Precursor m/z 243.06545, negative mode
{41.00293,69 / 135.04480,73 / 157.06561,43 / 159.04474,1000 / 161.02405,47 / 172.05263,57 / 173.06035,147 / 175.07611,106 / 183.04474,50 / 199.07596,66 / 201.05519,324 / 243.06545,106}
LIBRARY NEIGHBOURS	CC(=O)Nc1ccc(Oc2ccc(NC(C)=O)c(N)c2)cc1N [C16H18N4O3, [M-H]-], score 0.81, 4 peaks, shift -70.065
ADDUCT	[M-H]-
CANDIDATE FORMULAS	C8H13N4O3P (+0.8 ppm), C14H12O4 (-3.4 ppm), C5H11F3N6S (+3.8 ppm); 11 CHNOPSFCl formulas within 5 ppm
FORMULA	C14H12O4
PRECURSOR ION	C14H11O4-
SMILES	Oc1cc(O)cc(C=Cc2ccc(O)c(O)c2)c1
NAME	piceatannol
REPORTED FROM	Rheum rhaponticum, Rheum rhabarbarum, among others
INSTRUMENT	Orbitrap ID-X
COLLISION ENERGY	45% (normalized)
